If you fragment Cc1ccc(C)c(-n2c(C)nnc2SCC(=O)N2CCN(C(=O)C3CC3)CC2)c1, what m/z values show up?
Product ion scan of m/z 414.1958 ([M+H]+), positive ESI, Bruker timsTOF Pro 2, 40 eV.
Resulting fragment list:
262.083:6
260.086:100 = C13H14N3OS+
232.091:8 = C12H14N3S+
69.045:6
